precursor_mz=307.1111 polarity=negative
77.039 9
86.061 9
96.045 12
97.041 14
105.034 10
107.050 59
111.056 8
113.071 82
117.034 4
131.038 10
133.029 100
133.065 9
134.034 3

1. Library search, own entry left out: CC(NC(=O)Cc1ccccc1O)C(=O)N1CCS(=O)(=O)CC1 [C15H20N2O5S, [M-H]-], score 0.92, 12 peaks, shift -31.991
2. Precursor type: [M-H]-
3. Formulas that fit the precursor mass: C15H20N2O3S (-3.5 ppm), C12H22Cl2N4O (+4.3 ppm), C11H16N8OS (+5.2 ppm), C8H14F2N8O3 (+8.7 ppm); 45 CHNOPSFCl formulas within 10 ppm
4. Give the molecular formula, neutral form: C15H20N2O3S
5. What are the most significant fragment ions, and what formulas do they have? 133.029 C8H5O2-; 131.038 C8H5NO-; 113.071 C5H9N2O-; 107.050 C7H7O-; 105.034 C7H5O-; 97.041 C4H5N2O-; 96.045 C5H6NO-; 86.061 C4H8NO-
6. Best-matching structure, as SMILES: CC(NC(=O)Cc1ccccc1O)C(=O)N1CCSCC1
7. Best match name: 2-(2-hydroxyphenyl)-N-[1-oxo-1-(thiomorpholin-4-yl)propan-2-yl]acetamide
8. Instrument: Bruker timsTOF Pro 2
9. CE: 60 eV
10. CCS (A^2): 166.9
